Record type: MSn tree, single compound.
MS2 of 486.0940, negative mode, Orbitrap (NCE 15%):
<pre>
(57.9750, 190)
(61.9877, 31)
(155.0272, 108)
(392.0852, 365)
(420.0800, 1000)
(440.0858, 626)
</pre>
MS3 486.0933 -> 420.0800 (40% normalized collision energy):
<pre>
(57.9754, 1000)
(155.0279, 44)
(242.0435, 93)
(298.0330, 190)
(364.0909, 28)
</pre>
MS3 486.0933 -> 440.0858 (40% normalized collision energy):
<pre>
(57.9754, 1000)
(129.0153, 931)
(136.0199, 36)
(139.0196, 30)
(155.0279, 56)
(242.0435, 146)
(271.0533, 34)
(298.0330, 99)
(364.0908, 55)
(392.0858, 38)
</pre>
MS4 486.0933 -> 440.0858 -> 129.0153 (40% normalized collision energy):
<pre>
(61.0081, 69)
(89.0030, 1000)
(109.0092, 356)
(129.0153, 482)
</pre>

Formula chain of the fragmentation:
C23H18F2N3O5S- -(CH2O2)-> C22H16F2N3O3S- -(C16H13N3O2S)-> C6H3F2O-
ADDUCT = [M+HCOO]-
FORMULA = C22H17F2N3O3S
SMILES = Cc1nc2scc(-c3cccc(NC(=O)COc4ccc(F)cc4F)c3)n2c(=O)c1C
